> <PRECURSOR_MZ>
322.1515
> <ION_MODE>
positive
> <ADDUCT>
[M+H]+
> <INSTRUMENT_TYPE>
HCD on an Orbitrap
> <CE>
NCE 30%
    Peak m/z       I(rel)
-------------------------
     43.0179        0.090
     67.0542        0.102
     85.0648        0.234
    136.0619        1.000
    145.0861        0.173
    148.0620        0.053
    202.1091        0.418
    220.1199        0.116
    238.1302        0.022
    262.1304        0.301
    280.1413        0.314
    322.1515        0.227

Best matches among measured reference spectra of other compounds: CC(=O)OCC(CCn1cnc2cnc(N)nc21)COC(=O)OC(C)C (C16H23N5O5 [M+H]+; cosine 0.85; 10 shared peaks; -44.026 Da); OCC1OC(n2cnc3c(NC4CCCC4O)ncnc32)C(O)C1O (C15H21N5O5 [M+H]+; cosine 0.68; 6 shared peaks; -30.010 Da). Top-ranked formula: C14H19N5O4. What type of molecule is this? Organoheterocyclic compounds > Imidazopyrimidines > Purines and purine derivatives. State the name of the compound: famciclovir. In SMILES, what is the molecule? CC(=O)OCC(CCn1cnc2cnc(N)nc21)COC(C)=O.
